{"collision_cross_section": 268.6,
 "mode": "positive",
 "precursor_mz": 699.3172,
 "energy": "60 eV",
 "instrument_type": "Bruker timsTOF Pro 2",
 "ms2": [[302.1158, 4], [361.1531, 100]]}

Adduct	[2M+Na]+
Formula	C20H22N2O3
Fragments	361.1531 C20H22N2NaO3+, 302.1158 C18H17NNaO2+
Groups	amide, methoxy, benzene ring
Smiles	COc1ccc(C(CC(=O)N2CCc3ccccc32)NC(C)=O)cc1
